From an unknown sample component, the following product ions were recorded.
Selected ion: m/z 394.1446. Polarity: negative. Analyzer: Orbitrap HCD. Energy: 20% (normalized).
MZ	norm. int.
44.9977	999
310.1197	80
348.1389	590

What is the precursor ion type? [M+HCOO]-
So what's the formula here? C17H23N3O3S
Which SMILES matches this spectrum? C1CC(c2ccc(O)cc2)CCN1S(=O)(=O)c1c(C)nn(C)c1C
Which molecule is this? 4-{1-[(1,3,5-trimethyl-1H-pyrazol-4-yl)sulfonyl]piperidin-4-yl}phenol
